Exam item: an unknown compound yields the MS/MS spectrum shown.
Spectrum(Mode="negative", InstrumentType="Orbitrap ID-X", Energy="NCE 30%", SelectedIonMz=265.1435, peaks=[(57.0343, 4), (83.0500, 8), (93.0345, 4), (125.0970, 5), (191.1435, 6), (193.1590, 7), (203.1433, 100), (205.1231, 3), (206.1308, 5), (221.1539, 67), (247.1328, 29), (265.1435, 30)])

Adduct [M-H]- -> M = 265.1435 + 1.0073 = 266.1508 Da
Entry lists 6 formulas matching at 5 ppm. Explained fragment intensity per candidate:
C10H23ClN4O2 -0.7 ppm, 25%
C13H24F2OS -3.1 ppm, 22%
C15H22O4 -3.9 ppm, 100%
The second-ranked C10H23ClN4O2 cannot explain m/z 203.1433, whereas C15H22O4 assigns it as C14H19O-.
Fragment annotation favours C15H22O4, with a -3.9 ppm error and RDBE of 5.
Fragment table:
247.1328 C15H19O3-, loss of water (H2O)
221.1539 C14H21O2-, loss of carbon dioxide (CO2)
206.1308 C13H18O2-, loss of C2H3O2
203.1433 C14H19O-, loss of CH2O3
193.1590 C13H21O-, loss of C2O3
191.1435 C13H19O-, loss of C2H2O3
83.0500 C5H7O-, loss of C10H14O3
Observed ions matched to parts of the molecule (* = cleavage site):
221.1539 *C(C)=C1CC2(C)C(C)CCCC2C(O)C1(*)O
Hence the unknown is CC1=C2CC3(C)C(C)CCCC3C(O)C2(O)OC1=O, corresponding to C15H22O4.
